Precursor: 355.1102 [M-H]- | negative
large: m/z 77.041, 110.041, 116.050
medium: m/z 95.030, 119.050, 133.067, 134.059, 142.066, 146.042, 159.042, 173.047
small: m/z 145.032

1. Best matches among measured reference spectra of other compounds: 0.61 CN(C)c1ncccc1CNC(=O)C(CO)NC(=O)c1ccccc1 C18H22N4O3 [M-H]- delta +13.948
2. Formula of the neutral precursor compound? C19H17FN2O4
3. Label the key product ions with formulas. 146.042 C9H5FN-; 116.050 C8H6N-; 110.041 C6H5FN-
4. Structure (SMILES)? C(=O)(c1ccc(C(=O)O)cc1)N(C)C1CCN(c2ccccc2F)C1=O
5. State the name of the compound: 4-{[1-(2-fluorophenyl)-2-oxopyrrolidin-3-yl](methyl)carbamoyl}benzoic acid
6. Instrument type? Bruker timsTOF Pro 2
7. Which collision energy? 60 eV
8. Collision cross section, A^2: 190.6
